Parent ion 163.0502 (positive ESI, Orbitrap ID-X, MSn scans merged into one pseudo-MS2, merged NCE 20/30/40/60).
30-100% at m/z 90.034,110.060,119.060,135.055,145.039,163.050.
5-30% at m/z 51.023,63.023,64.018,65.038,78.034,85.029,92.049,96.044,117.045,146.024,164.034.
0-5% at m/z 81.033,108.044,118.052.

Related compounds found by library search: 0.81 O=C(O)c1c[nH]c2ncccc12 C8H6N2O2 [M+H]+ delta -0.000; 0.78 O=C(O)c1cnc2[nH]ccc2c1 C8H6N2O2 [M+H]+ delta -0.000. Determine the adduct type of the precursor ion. [M+H]+. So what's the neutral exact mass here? 162.0429. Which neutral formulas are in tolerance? C8H6N2O2 (0.0 ppm). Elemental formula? C8H6N2O2. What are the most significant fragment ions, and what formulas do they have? 146.024 C8H4NO2+; 145.039 C8H5N2O+; 135.055 C7H7N2O+; 119.060 C7H7N2+; 117.045 C7H5N2+. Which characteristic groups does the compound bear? carboxylic acid; pyridine; pyrazole. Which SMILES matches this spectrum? O=C(O)c1cnn2ccccc12. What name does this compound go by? Pyrazolo[1,5-a]pyridine-3-carboxylic acid.
